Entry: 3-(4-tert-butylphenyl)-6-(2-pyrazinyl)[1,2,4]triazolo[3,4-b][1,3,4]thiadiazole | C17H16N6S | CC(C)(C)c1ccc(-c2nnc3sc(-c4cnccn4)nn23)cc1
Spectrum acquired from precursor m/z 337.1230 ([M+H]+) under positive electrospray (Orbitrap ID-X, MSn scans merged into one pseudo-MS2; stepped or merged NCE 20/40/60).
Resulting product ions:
52.0181 (0.19) 77.0385 (0.07) [C6H5+] 79.0289 (0.13) [C4H3N2+] 89.0385 (0.06) 97.0395 (0.11) 103.0541 (0.06)
116.0493 (0.22) 123.0010 (0.36) 130.0650 (0.32) 144.0807 (0.13) 145.0885 (0.21) 153.0481 (0.05)
160.1120 (0.40) 181.0428 (0.08) 217.0674 (0.13) 337.1221 (1.00) [C17H17N6S+]
